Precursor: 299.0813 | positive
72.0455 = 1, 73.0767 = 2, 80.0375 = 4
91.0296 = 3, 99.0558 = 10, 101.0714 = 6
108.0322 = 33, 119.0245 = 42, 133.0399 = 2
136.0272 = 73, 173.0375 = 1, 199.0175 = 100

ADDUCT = [M+H]+
FORMULA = C11H14N4O4S
FRAGMENTS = 199.0175 C7H7N2O3S+, 119.0245 C6H3N2O+, 108.0322 C5H4N2O+, 101.0714 C4H9N2O+, 99.0558 C4H7N2O+
RDBE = 7
SMILES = N1CCN(C(=O)Nc2ccc(S(C)(=O)=O)nc2)CC1=O
INSTRUMENT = Bruker timsTOF Pro 2
COLLISION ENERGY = 40 eV
CCS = 174.0
